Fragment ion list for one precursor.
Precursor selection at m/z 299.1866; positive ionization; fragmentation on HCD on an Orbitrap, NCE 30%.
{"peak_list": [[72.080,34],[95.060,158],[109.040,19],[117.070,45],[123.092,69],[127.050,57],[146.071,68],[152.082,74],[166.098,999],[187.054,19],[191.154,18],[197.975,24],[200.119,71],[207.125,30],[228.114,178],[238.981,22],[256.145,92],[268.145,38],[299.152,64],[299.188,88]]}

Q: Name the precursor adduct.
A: [M+H]+
Q: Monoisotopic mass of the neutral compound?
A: 298.1794
Q: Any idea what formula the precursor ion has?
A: C17H23N4O+
Q: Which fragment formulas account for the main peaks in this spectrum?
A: 256.145 C15H18N3O+, 228.114 C13H14N3O+, 166.098 C8H12N3O+, 152.082 C7H10N3O+, 95.060 C5H7N2+
Q: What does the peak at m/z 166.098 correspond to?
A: C8H12N3O+
Q: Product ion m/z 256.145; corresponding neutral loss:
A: C2H5N
Q: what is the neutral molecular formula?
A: C17H22N4O
Q: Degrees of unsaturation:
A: 9
Q: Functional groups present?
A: amide, tertiary amine, benzene ring, piperazine, pyrazole
Q: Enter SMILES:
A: Cc1cc(C(=O)N2CCN(C)C(Cc3ccccc3)C2)n[nH]1
